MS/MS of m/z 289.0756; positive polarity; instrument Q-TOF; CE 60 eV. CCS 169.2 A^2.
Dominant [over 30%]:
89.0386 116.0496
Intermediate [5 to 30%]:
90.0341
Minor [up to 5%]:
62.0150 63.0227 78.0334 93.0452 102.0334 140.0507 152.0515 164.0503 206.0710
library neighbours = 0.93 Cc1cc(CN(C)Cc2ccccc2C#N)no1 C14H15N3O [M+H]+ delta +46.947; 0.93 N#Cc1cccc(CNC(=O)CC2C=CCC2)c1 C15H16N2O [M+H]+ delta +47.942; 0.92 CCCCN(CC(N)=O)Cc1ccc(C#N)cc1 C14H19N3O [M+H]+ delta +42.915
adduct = [M+H]+
formula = C13H12N4O2S
fragments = 116.0496 C8H6N+; 102.0334 C7H4N+; 90.0341 C6H4N+; 89.0386 C7H5+; 63.0227 C5H3+
rdbe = 10
smiles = c1cnc(NCc2ccc(C#N)cc2)c(S(N)(=O)=O)c1
